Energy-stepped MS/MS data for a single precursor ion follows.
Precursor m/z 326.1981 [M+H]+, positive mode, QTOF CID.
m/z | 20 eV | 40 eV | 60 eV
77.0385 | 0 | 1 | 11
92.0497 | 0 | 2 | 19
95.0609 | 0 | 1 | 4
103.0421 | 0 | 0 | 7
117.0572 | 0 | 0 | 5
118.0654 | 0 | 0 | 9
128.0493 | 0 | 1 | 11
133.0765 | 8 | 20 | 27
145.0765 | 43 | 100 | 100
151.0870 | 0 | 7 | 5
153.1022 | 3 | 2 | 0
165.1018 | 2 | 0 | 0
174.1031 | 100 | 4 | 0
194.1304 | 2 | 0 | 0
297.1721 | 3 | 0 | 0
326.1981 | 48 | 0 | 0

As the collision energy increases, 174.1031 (C10H12N3+) gives way to 145.0765 (C9H9N2+) as the dominant ion.
FORMULA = C18H23N5O
SMILES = Cn1nccc1C1OCCC1CNCc1nc2ccccc2n1C
